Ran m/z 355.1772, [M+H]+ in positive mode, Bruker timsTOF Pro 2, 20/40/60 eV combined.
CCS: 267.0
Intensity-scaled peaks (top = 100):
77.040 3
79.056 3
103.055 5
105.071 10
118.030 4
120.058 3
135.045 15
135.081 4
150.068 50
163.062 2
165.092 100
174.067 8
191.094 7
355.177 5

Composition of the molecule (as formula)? C19H22N4O3. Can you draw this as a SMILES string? CCn1nnc2cc(C(=O)NC(C)c3cc(OC)ccc3OC)ccc21.
